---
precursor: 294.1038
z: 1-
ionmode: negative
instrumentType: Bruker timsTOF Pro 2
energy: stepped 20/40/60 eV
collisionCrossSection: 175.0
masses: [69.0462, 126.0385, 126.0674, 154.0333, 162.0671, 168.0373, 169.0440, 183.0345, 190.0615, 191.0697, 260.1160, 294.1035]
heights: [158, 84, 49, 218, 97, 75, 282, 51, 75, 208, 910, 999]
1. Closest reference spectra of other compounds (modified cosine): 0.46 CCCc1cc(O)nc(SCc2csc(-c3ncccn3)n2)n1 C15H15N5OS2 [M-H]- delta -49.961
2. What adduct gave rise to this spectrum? [M-H]-
3. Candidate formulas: C13H23Cl2NO2 (+1.7 ppm), C12H17N5O2S (+2.6 ppm), C19H18ClN (-5.8 ppm); 29 CHNOPSFCl formulas within 10 ppm
4. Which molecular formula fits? C12H17N5O2S
5. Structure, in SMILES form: O=c1cc(CCC)nc2sc(NCC(=O)NCC)nn12
